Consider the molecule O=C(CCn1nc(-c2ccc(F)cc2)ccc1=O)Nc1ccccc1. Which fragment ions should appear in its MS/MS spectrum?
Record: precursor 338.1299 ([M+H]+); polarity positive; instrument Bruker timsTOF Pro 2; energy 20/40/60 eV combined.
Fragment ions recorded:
strong (>30%): 191.062 [C10H8FN2O+] 245.072 [C13H10FN2O2+]
medium (5-30%): 148.076
weak (<5%): 94.066 146.041
